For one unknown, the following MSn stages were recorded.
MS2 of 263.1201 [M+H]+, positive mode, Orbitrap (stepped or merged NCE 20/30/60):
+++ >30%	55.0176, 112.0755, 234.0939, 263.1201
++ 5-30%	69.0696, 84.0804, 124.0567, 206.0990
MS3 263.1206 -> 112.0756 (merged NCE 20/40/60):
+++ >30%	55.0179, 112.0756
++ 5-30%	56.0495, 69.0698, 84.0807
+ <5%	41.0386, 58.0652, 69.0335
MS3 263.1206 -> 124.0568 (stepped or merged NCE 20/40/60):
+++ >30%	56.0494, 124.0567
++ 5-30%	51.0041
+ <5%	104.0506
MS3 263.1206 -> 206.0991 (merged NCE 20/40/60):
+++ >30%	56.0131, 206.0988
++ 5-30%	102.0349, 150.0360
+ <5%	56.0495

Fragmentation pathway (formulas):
C11H17F2N2O3+ -(C5H7F2NO2)-> C6H10NO+
C11H17F2N2O3+ -(C7H9NO2)-> C4H8F2NO+
C11H17F2N2O3+ -(C2H3NO)-> C9H14F2NO2+
FORMULA	C11H16F2N2O3
SMILES	CC1(C(=O)N2CC(OC(F)F)C2)CCC(=O)NC1
